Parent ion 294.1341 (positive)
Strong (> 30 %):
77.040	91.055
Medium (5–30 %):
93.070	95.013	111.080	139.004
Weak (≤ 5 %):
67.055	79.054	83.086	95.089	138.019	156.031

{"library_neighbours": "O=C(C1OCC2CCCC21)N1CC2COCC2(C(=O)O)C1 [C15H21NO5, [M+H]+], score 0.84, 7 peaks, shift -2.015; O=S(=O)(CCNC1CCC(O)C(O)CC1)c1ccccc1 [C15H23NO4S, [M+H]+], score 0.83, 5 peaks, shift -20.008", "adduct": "[M+H]+", "neutral_mass": "293.1263", "formula": "C15H19NO5", "precursor_ion": "C15H20NO5+", "smiles": "CCOC1CC(NC(=O)c2ccc(C(=O)O)o2)C12CCC2", "name": "5-({3-ethoxyspiro[3.3]heptan-1-yl}carbamoyl)furan-2-carboxylic acid", "instrument": "Bruker timsTOF Pro 2", "collision_energy": "40 eV", "ccs": "173.9"}
